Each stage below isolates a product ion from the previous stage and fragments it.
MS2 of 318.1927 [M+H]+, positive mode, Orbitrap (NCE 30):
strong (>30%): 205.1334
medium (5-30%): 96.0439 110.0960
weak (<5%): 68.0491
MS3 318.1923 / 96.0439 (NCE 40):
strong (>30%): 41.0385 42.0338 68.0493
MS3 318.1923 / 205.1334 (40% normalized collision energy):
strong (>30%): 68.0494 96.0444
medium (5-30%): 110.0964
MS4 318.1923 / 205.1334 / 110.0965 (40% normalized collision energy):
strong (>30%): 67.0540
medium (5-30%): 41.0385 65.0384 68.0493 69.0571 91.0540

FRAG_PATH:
C16H24N5O2+, minus C11H18N4O gives C5H6NO+
C16H24N5O2+, minus C4H7N3O gives C12H17N2O+, minus C5H5NO gives C7H12N+
Q: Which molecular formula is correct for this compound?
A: C16H23N5O2
Q: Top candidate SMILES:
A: COCc1cn(C2CC3CCC(C2)N3Cc2coc(C)n2)nn1
